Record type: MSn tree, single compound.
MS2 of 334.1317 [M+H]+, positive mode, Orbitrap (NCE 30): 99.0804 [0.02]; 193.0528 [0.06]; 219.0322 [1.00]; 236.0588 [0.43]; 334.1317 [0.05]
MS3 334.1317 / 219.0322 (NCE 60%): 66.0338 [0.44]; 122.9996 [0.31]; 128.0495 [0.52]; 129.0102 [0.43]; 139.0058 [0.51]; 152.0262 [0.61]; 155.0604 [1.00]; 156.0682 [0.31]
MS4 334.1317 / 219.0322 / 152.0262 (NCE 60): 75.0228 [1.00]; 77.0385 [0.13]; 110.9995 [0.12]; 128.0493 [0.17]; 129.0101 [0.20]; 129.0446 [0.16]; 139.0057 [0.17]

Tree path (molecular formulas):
C17H21ClN3O2+, minus C6H13NO gives C11H8ClN2O+
{"formula": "C17H20ClN3O2", "smiles": "Cc1c(C(=O)NC2(C)CCOCC2)cnn1-c1ccccc1Cl"}
